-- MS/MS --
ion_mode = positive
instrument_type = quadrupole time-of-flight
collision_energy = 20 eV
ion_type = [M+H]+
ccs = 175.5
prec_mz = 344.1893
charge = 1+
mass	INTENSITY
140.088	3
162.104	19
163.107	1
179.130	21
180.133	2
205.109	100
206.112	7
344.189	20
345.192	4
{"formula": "C18H22FN5O", "smiles": "O=C(NCCc1ccccc1F)NC1CCCN(c2ncccn2)C1", "name": "3-[2-(2-fluorophenyl)ethyl]-1-[1-(pyrimidin-2-yl)piperidin-3-yl]urea"}
